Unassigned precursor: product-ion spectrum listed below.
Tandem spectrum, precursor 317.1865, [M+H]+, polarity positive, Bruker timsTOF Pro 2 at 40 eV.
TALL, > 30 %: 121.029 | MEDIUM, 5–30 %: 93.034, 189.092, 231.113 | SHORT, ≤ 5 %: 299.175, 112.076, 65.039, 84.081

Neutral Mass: 316.1787
Precursor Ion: C18H25N2O3+
Formula: C18H24N2O3
Rdbe: 8
Groups: amide, lactam, benzene ring
Smiles: O=C1CCCC(CNC(=O)c2cccc(OC3CCCC3)c2)N1
